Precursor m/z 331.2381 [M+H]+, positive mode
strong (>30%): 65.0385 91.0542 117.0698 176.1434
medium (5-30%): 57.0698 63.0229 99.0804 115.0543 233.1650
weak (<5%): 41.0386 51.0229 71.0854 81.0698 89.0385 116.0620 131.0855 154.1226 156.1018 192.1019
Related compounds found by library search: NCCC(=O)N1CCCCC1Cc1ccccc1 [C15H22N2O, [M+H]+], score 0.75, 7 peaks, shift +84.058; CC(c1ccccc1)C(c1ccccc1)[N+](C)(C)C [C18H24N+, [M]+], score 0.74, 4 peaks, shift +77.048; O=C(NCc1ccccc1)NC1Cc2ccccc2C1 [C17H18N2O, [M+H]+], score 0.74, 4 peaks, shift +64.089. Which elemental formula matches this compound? C20H30N2O2. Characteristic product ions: 91.0542 = benzyl/tropylium; 57.0698 = butyl cation. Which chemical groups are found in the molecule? amide, benzene ring, pyrrolidine. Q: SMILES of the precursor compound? C1(CCc2ccccc2)CCCN1C(=O)CNC(=O)CC(C)(C)C. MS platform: Orbitrap ID-X, MSn scans merged into one pseudo-MS2. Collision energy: merged NCE 20/30/40/60.
